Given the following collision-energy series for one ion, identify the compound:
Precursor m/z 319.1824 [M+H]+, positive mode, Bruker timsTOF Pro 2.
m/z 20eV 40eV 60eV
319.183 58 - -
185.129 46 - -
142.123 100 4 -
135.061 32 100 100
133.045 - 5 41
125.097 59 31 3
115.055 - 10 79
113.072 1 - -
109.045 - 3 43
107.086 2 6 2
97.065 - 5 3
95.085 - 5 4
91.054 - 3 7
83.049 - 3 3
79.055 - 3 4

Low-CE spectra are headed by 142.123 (C8H16NO+); high-CE spectra are headed by 135.061 (C9H8F+).
FRAGMENTS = 185.129 C9H17N2O2+; 142.123 C8H16NO+; 135.061 C9H8F+; 133.045 C9H6F+; 125.097 C8H13O+; 115.055 C9H7+; 109.045 C7H6F+
FORMULA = C18H23FN2O2
SMILES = C1CC(NC(=O)NC2C3CCOC3C2(C)C)c2cc(F)ccc21
